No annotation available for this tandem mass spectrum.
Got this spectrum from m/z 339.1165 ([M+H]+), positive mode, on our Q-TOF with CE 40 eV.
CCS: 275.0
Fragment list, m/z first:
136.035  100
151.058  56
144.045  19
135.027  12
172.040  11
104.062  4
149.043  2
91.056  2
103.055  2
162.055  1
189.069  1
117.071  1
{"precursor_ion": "C19H19N2O2S+", "fragments": "172.040 C10H6NO2+; 151.058 C9H11S+; 144.045 C9H6NO+; 136.035 C8H8S+; 135.027 C8H7S+; 104.062 C8H8+", "formula": "C19H18N2O2S", "groups": "amide; thioether; benzene ring; pyridine", "name": "N-[(1R)-1-[2-(methylsulfanyl)phenyl]ethyl]-1-oxo-1,2-dihydroisoquinoline-3-carboxamide", "smiles": "c1cccc2cc(C(=O)NC(C)c3ccccc3SC)[nH]c(=O)c12"}
